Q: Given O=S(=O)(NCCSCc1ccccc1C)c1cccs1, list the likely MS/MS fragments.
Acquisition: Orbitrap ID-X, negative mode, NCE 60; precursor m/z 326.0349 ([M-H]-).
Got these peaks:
187.9843,0.08 161.9689,1.00 137.0429,0.32 82.9962,0.10 77.9654,0.44
